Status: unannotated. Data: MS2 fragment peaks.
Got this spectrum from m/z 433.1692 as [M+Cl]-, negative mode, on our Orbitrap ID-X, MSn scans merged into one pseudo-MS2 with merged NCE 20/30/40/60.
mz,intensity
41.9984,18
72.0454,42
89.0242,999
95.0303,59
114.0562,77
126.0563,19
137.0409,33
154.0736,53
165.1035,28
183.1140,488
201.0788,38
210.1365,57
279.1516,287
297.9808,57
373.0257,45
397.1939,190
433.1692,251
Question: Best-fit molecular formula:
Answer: C23H27FN2O3
Question: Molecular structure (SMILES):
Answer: CC(O)(CNC(=O)C1CCCN(C(=O)Cc2ccccc2)C1)c1ccc(F)cc1
